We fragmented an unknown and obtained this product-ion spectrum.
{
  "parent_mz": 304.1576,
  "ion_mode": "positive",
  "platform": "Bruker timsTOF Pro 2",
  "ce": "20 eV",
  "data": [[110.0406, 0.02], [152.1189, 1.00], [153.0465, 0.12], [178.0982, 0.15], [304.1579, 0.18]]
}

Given [M+H]+, one obtains M = 304.1576 - 1.0073 = 303.1503 Da.
Elemental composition C15H18FN5O (+2.6 ppm, RDBE 9), picked from 21 formulas within 10 ppm.
Working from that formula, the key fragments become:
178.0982 C9H12N3O+, loss of C6H7FN2
153.0465 C7H6FN2O+, loss of C8H13N3
Interpreted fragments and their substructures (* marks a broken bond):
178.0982 *C(=O)N1CCC(c2nccn2C)C1
153.0465 *C(=O)NCc1ccc(F)cn1
Output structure Cn1ccnc1C1CCN(C(=O)NCc2ccc(F)cn2)C1, formula C15H18FN5O.
